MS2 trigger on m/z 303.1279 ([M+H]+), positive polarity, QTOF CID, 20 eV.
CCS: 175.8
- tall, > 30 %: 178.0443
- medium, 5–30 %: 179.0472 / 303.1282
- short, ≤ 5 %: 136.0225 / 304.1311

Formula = C15H18N4OS
Precursor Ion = C15H19N4OS+
Groups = urea, benzene ring
Smiles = CC1CCCC1NC(=O)Nc1nc(-c2ccccc2)ns1
Name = 3-(2-methylcyclopentyl)-1-(3-phenyl-1,2,4-thiadiazol-5-yl)urea
